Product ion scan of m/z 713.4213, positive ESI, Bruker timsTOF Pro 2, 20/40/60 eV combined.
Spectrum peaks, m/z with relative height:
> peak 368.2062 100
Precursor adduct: [2M+Na]+
Neutral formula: C18H27N5O2
Interpreted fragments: 368.2062 C18H27N5NaO2+
